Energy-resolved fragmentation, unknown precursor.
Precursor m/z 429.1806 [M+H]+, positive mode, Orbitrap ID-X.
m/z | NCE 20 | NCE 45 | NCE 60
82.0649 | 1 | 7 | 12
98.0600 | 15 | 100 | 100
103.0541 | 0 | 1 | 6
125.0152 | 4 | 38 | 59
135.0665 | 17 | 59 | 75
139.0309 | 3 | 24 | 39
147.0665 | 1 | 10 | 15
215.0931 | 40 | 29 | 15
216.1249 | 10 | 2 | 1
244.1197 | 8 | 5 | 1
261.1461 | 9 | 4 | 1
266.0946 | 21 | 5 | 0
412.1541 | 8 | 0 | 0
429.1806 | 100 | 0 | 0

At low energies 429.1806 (C21H26ClN6O2+) dominates the spectrum; 98.0600 (C5H8NO+) does so at high energies.
1. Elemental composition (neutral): C21H25ClN6O2
2. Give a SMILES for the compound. NC1(C(=O)NC(CCO)c2ccc(Cl)cc2)CCN(c2ncnc3[nH]ccc23)CC1
3. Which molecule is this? capivasertib
